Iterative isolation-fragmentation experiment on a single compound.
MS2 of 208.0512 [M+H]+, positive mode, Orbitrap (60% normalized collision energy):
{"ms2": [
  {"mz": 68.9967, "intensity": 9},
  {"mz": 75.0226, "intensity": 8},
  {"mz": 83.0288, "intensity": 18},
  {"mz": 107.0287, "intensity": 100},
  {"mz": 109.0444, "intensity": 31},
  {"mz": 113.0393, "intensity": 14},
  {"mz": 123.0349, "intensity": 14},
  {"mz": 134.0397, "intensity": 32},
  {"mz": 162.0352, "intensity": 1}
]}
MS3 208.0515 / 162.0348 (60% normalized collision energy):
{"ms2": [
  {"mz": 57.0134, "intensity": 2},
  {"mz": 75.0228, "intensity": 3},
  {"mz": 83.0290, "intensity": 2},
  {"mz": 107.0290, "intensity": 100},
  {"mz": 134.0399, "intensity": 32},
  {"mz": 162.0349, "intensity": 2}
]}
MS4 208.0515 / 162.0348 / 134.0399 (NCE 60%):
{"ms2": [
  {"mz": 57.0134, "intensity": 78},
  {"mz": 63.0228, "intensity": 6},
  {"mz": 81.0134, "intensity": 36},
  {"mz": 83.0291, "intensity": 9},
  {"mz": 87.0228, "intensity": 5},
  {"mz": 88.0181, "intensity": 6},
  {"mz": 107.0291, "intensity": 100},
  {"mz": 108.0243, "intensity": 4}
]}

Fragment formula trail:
C9H7FN3O2+, minus H2N2O gives C9H5FNO+, minus CO gives C8H5FN+
formula: C9H6FN3O2
smiles: C(=O)(O)c1cn(-c2ccc(F)cc2)nn1
